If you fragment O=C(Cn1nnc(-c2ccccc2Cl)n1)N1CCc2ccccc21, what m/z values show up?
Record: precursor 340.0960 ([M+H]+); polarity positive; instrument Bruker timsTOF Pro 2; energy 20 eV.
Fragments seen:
(118.0661, 0.04) "C8H8N+", (132.0815, 0.60) "C9H10N+", (146.0607, 0.03) "C9H8NO+", (160.0764, 0.87) "C10H10NO+"
(284.0962, 0.02), (297.0798, 0.05), (340.0971, 1.00) "C17H15ClN5O+"
CCS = 181.4
